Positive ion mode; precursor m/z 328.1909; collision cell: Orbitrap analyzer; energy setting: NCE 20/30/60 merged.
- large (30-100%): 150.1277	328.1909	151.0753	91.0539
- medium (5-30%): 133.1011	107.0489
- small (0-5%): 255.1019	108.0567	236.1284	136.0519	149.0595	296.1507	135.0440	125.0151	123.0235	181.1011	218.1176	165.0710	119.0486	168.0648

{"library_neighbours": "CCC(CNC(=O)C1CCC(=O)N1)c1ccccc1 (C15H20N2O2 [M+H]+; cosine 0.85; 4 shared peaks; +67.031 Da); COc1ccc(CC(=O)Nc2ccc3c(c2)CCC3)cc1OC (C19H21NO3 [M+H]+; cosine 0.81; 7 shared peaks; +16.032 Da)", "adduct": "[M+H]+", "candidate_formulas": "C20H25NO3 (+0.5 ppm), C18H27F2NS (+1.2 ppm), C14H26N5O2P (+3.7 ppm); 14 CHNOPSFCl formulas within 5 ppm", "formula": "C20H25NO3", "smiles": "COc1ccc(CC(=O)NCCCCc2ccccc2)cc1OC"}
